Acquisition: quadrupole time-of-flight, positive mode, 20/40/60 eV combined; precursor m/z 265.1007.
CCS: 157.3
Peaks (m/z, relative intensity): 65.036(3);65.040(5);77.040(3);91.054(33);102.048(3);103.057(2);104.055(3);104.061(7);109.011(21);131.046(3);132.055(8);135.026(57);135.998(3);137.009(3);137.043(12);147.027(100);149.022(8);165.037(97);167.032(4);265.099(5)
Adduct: [M+H]+
Formula: C13H16N2O2S
Name: 4-[2-(ethylsulfanyl)benzoyl]piperazin-2-one
Smiles: CCSc1ccccc1C(=O)N1CCNC(=O)C1
